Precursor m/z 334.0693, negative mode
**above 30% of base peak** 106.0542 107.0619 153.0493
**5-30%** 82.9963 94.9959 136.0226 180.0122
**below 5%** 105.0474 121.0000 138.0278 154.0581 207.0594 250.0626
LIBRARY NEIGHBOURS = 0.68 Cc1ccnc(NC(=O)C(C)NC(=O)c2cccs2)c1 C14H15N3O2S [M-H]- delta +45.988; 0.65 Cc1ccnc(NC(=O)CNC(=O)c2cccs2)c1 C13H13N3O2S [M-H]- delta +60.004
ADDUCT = [M-H]-
NEUTRAL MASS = 335.0762
FORMULA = C15H17N3O2S2
RDBE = 9
SMILES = CSCc1ccnc(NC(=O)C(C)NC(=O)c2cccs2)c1
INSTRUMENT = Bruker timsTOF Pro 2
COLLISION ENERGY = 40 eV
CCS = 185.4
